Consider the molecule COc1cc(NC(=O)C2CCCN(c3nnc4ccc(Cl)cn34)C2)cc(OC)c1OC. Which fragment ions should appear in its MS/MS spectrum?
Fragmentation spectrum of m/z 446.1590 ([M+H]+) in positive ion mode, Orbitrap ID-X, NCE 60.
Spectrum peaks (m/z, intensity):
# ABUNDANT [above 30% of base peak]
263.0694, 170.0115, 94.0649, 67.0540, 127.0056
# LESS ABUNDANT [5-30%]
53.0384, 42.0338, 220.0635
